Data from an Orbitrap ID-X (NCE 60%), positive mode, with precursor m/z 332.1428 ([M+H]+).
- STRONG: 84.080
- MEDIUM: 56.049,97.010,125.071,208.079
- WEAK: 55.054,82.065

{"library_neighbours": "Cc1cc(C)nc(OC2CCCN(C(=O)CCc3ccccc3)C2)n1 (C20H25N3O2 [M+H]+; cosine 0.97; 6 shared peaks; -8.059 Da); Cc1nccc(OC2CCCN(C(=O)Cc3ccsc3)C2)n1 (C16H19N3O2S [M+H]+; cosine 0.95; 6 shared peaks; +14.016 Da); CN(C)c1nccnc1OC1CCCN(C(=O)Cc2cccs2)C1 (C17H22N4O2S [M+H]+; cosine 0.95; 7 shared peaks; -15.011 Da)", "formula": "C17H21N3O2S", "fragments": "208.079 C11H14NOS+, 125.071 C6H9N2O+, 97.010 C5H5S+, 84.080 C5H10N+, 56.049 C3H6N+", "rdbe": "9", "smiles": "Cc1cc(C)nc(OC2CCCN(C(=O)Cc3ccsc3)C2)n1"}
